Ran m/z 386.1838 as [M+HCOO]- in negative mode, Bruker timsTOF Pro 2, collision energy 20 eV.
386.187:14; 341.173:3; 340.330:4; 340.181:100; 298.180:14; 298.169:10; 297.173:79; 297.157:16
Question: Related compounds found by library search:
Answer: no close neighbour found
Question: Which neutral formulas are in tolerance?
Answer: C18H23N5O2 (+1.2 ppm), C12H29Cl2N7 (-1.6 ppm), C11H28FN7S2 (+7.1 ppm); 32 CHNOPSFCl formulas within 10 ppm
Question: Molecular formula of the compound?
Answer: C18H23N5O2
Question: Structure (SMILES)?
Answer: c1(-c2cccc(CN3CCCCC3)c2)noc(C2(NC(N)=O)CC2)n1
